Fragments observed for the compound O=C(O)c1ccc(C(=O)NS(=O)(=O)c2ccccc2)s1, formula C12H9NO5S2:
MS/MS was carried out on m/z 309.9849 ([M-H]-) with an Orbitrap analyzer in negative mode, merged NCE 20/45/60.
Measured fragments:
strong (>30%): 82.9955 126.9853 309.9851
medium (5-30%): 56.9799
weak (<5%): 92.9976 156.0119 265.9951
